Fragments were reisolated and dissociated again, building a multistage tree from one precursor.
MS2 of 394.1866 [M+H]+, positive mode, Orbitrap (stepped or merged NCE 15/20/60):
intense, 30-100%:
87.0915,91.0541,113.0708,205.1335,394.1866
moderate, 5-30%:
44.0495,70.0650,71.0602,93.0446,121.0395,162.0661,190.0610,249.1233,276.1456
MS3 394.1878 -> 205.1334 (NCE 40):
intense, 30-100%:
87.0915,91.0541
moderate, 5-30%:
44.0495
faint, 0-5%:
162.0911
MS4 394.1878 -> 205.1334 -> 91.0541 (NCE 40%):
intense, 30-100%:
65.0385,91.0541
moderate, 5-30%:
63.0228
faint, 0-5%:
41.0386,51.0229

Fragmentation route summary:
C21H24N5O3+ -(C9H7N3O2)-> C12H17N2O+ -(C5H10N2O)-> C7H7+
Question: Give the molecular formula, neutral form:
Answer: C21H23N5O3
Question: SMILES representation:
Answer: Cn1cc(NC(=O)N2CCN(C(=O)Cc3ccccc3)CC2)c(-c2ccco2)n1
